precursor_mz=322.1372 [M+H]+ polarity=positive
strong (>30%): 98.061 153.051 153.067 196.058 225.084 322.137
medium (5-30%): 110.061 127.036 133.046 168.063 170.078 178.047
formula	C16H17F2N3O2
smiles	c12c(F)ccc(F)c1CN(C(=O)NCc1c(C)noc1C)CC2
instrument	Bruker timsTOF Pro 2
collision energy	stepped 20/40/60 eV
ccs	175.9
